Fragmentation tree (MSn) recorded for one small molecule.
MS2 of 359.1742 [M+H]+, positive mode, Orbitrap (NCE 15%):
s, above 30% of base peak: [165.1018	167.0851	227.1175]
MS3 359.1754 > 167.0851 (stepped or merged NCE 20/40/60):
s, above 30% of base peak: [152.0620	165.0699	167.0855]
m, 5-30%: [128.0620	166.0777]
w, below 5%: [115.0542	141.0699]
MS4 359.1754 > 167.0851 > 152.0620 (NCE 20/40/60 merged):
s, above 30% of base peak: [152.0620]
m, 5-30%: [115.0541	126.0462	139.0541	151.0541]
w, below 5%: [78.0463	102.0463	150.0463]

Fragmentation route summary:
C23H23N2O2+ -(C10H12N2O2)-> C13H11+ -(CH3)-> C12H8+
Determine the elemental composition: C23H22N2O2. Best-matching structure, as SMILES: C(Cc1ccccc1)C(=O)NNC(=O)C(c1ccccc1)c1ccccc1.
